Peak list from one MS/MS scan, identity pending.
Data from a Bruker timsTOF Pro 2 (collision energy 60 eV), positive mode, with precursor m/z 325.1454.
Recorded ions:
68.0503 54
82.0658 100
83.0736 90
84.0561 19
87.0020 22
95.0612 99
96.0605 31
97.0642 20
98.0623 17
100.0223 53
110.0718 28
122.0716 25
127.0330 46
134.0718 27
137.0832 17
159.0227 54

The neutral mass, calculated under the [M+H]+ assumption, is 325.1454 - 1.0073 = 324.1381 Da.
Accurate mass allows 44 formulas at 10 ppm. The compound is C13H20N6O2S (+3.9 ppm, 7 rings plus double bonds).
The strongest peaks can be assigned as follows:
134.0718 C7H8N3+, loss of C6H13N3O2S
110.0718 C5H8N3+, loss of C8H13N3O2S
100.0223 C4H6NS+, loss of C9H15N5O2
95.0612 C5H7N2+, loss of C8H14N4O2S
83.0736 C5H9N+, loss of C8H12N5O2S
82.0658 C5H8N+, loss of C8H13N5O2S
68.0503 C4H6N+, loss of C9H15N5O2S
Answer: C13H20N6O2S, CCn1cnc(S(=O)(=O)N2CCCCC2c2n[nH]c(C)n2)c1
